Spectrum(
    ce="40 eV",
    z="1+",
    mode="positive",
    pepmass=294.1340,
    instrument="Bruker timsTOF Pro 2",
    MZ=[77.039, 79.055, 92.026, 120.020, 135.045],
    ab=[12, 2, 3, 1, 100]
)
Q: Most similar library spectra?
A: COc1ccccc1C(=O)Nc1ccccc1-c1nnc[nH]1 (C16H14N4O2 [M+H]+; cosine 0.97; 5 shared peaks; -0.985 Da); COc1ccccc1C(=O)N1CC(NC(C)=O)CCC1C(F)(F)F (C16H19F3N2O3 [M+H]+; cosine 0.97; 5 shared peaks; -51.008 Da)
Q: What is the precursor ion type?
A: [M+H]+
Q: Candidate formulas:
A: C8H19N7O3S (-1.0 ppm), C15H19NO5 (+1.4 ppm), C8H16FN7O4 (+6.6 ppm), C14H20N3O2P (-8.8 ppm), C15H20ClN3O (-9.4 ppm); 22 CHNOPSFCl formulas within 10 ppm
Q: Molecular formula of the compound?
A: C15H19NO5
Q: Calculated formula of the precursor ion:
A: C15H20NO5+
Q: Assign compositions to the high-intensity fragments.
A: 135.045 C8H7O2+, 77.039 C6H5+
Q: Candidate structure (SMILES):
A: COc1ccccc1C(=O)NCC1(C(=O)O)CCOCC1
